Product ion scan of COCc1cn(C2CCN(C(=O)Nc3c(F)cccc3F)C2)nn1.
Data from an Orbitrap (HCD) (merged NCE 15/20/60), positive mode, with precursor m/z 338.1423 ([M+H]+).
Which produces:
strong (>30%): 70.065 [C4H8N+] 225.084 [C11H11F2N2O+]
medium (5-30%): 54.034 [C3H4N+] 67.054 68.049 [C4H6N+] 80.049 [C5H6N+] 94.065 96.044 [C5H6NO+] 112.039 123.092 149.071 [C8H9N2O+] 153.066 181.097 209.103 [C9H13N4O2+] 278.110 338.143 [C15H18F2N5O2+]
